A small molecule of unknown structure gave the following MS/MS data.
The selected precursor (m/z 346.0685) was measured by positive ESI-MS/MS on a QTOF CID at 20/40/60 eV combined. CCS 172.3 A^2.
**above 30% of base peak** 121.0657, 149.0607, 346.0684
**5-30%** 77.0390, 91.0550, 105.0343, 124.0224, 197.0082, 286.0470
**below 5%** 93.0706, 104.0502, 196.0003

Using [M+H]+, the arithmetic 346.0685 - 1.0073 gives 345.0612 Da for M.
Formula: C16H15N3O2S2, +1.9 ppm, RDBE 11 (one of 102 candidates at 10 ppm).
Which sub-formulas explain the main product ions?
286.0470 C14H12N3S2+, loss of C2H4O2
149.0607 C9H9O2+, loss of C7H7N3S2
121.0657 C8H9O+, loss of C8H7N3OS2
105.0343 C7H5O+, loss of C9H11N3OS2
93.0706 C7H9+, loss of C9H7N3O2S2
91.0550 C7H7+, loss of C9H9N3O2S2; benzyl/tropylium
77.0390 C6H5+, loss of C10H11N3O2S2; phenyl
Substructures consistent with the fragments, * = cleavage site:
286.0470 *C(Sc1nnc(-c2cccs2)n1C)c1ccccc1
149.0607 *C(C(=O)OC)c1ccccc1
121.0657 *C(=O)C(*)c1ccccc1
93.0706 *C(*)c1ccccc1
So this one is methyl 2-{[4-methyl-5-(thiophen-2-yl)-4H-1,2,4-triazol-3-yl]sulfanyl}-2-phenylacetate, C16H15N3O2S2, with SMILES COC(=O)C(Sc1nnc(-c2cccs2)n1C)c1ccccc1.
